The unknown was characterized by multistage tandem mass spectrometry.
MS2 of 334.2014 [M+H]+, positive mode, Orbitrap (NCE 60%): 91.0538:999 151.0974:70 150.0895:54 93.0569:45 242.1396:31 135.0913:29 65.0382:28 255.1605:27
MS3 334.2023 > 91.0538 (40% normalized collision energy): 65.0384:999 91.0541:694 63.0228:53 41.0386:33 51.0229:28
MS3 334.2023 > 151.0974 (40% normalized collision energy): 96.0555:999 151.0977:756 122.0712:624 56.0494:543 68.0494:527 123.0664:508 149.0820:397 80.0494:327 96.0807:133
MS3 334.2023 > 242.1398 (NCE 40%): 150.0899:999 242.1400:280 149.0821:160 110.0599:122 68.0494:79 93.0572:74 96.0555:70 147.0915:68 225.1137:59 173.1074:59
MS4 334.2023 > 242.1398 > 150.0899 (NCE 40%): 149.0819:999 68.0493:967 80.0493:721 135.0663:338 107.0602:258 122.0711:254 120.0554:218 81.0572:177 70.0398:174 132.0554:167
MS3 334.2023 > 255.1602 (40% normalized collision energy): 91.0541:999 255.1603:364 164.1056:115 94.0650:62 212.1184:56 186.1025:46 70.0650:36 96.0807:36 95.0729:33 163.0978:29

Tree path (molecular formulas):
C20H24N5+ -(C13H17N5)-> C7H7+
C20H24N5+ -(C13H13N)-> C7H11N4+
C20H24N5+ -(C7H8)-> C13H16N5+ -(C6H6N)-> C7H10N4+
C20H24N5+ -(C5H5N)-> C15H19N4+
- Which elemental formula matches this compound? C20H23N5
- Canonical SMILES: c1ccc(Cn2cnnc2C2CCCN(Cc3ccccn3)C2)cc1
